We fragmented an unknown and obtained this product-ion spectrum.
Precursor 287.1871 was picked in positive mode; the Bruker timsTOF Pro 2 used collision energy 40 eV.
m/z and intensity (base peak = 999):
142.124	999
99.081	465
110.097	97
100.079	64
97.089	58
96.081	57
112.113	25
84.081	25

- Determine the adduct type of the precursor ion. [M+H]+
- What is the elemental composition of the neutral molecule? C16H22N4O
- Inferred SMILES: COC1CN(Cc2ncnn2-c2ccccc2)CCC1C
